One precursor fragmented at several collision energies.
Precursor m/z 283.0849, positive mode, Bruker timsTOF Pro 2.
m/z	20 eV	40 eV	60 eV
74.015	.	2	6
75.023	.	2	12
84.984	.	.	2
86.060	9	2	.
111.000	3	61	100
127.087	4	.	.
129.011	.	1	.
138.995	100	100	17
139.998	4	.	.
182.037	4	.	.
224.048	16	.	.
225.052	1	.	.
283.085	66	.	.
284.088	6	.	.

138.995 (C7H4ClO+) is most intense at low collision energy but is overtaken by 111.000 (C6H4Cl+) at high collision energy.
Adduct	[M+H]+
Fragments	224.048 C11H11ClNO2+; 138.995 C7H4ClO+; 111.000 C6H4Cl+; 75.023 C6H3+
Formula	C13H15ClN2O3
Smiles	CNC(=O)C1CN(C(=O)c2cccc(Cl)c2)CCO1
